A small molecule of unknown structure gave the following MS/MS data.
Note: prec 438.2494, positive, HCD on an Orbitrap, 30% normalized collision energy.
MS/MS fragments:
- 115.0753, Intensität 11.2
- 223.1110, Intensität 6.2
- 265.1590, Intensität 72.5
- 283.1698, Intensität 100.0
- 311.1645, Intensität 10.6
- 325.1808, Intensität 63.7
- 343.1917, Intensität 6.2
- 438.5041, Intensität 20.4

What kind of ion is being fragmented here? [M+NH4]+. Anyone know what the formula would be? C23H32O7. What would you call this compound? Methyl 6-(acetyloxy)-1,7,11-trihydroxyabieta-8(14),9(11),12-trien-18-oate. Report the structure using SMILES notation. c12cc(C(C)C)cc(O)c1C1(C)C(O)CCC(C)(C(=O)OC)C1C(OC(C)=O)C2O.
